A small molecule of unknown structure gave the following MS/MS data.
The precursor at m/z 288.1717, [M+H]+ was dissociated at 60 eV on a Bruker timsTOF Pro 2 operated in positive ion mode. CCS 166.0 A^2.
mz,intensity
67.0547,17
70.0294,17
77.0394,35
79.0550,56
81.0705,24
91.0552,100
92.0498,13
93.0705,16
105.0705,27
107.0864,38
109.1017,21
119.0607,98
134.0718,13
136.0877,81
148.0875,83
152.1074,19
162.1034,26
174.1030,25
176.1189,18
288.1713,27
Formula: C16H21N3O2
List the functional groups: carboxylic acid; aniline nitrogen; pyrimidine
Resolved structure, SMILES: O=C(O)C1CC2CCC1CN(c1ccnc(C3CC3)n1)C2
